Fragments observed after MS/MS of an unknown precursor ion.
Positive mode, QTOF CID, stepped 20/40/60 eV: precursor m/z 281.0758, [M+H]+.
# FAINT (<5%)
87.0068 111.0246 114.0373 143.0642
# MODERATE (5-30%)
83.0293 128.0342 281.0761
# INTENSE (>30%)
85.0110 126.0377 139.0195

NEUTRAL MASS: 280.0682
PRECURSOR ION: C13H14FN2O2S+
FRAGMENTS: 139.0195 C7H4FO2+; 126.0377 C6H8NS+; 111.0246 C6H4FO+; 83.0293 C5H4F+
FORMULA: C13H13FN2O2S
RDBE: 8
GROUPS: amide; phenol; benzene ring; thiazole; aryl fluoride
SMILES: Cc1nc(CNC(=O)c2ccc(O)cc2F)c(C)s1
